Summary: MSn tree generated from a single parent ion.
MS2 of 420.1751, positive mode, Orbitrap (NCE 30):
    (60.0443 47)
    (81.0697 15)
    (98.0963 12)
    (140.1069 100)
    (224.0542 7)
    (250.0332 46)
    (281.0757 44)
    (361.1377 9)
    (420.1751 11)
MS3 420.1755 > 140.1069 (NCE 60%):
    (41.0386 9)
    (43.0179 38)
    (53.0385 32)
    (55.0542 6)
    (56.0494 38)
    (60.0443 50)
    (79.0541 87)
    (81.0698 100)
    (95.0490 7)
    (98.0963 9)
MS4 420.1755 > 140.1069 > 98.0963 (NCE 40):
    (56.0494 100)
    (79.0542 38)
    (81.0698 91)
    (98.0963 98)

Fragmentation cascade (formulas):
C21H27FN3O3S+ -(C13H13FN2O2S)-> C8H14NO+ -(C2H2O)-> C6H12N+
Adduct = [M+H]+
Formula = C21H26FN3O3S
Smiles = C1(N(C)C(=O)c2sc(-c3ccc(OC)cc3F)nc2C)CCC(NC(C)=O)CC1
